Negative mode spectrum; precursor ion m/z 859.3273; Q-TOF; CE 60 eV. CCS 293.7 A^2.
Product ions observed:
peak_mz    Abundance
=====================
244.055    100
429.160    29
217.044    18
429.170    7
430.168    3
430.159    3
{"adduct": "[2M-H]-", "neutral_mass": "430.1675", "formula": "C21H26N4O4S", "fragments": "429.160 C21H25N4O4S-; 244.055 C12H10N3OS-; 217.044 C11H9N2OS-", "smiles": "N(C(=O)Nc1nc(-c2ccc3c(c2)CCC(=O)N3)cs1)C(C)C1(OC)CCOCC1", "name": "1-[1-(4-methoxyoxan-4-yl)ethyl]-3-[4-(2-oxo-1,2,3,4-tetrahydroquinolin-6-yl)-1,3-thiazol-2-yl]urea"}
